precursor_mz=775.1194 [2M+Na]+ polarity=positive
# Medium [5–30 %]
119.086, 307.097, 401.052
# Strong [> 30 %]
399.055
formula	C18H17ClN2O3S
fragments	119.086 C9H11+
name	3-(4-chlorophenyl)-5-{[(2,5-dimethylphenyl)methanesulfonyl]methyl}-1,2,4-oxadiazole
smiles	Cc1ccc(C)c(CS(=O)(=O)Cc2nc(-c3ccc(Cl)cc3)no2)c1
instrument	Bruker timsTOF Pro 2
collision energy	stepped 20/40/60 eV
ccs	256.9
